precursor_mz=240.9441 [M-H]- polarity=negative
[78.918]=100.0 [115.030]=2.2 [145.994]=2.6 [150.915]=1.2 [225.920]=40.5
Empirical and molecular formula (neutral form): C8H7BrN2S
Proposed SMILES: CSc1nc2ccc(Br)cc2[nH]1
Instrument: Orbitrap ID-X
Which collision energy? NCE 60
